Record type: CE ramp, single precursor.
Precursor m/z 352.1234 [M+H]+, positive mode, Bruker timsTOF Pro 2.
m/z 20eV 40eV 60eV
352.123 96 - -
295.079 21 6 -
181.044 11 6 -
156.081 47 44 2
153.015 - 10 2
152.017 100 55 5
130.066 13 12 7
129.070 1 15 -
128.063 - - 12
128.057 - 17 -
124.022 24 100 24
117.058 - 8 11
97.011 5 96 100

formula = C18H17N5OS
smiles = O=C(c1scnc1C1CC1)N1CCc2c(nnn2-c2ccccc2)C1
